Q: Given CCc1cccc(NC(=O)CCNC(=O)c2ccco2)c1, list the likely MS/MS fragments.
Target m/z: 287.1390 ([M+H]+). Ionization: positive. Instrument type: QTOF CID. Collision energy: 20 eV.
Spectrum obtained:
95.0131 (10), 112.0393 (3), 124.0396 (54), 158.0962 (3), 166.0502 (100), 176.1068 (6)
Collision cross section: 171.1
